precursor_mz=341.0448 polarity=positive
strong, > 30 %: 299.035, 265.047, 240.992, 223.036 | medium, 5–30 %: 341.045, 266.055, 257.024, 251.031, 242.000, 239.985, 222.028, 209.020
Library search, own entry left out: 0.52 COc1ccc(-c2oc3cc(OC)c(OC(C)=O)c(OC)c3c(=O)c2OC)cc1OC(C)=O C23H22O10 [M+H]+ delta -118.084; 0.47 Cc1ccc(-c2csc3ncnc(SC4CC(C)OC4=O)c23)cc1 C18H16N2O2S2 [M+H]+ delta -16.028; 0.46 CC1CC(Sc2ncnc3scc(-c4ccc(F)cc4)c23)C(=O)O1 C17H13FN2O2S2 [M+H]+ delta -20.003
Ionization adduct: [M+H]+
Enter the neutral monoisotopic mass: 340.0374
Top-ranked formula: C14H16N2O2S3
Substructures: ketone, thioether, thiophene, pyrimidine
Annotation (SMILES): CC(=O)CSc1nc(SCC(C)=O)c2c(C)c(C)sc2n1
Which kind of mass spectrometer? Orbitrap ID-X
Collision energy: NCE 45
